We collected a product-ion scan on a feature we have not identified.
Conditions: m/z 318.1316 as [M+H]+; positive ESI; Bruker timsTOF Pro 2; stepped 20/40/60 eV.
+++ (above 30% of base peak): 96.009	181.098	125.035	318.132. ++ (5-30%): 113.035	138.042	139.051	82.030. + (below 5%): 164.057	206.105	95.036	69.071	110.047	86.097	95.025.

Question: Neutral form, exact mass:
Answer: 317.1236
Question: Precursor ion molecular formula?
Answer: C13H16N7O3+
Question: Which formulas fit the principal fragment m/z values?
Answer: 181.098 C9H13N2O2+, 138.042 C4H4N5O+, 125.035 C5H5N2O2+, 113.035 C4H5N2O2+, 96.009 C4H2NO2+
Question: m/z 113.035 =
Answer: C4H5N2O2+
Question: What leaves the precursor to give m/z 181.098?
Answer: C4H3N5O
Question: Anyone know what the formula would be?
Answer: C13H15N7O3
Question: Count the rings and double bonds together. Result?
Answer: 10
Question: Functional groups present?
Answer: amide
Question: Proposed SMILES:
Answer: CC(C)CC(NC(=O)c1ccon1)c1nc(-c2nnc[nH]2)no1
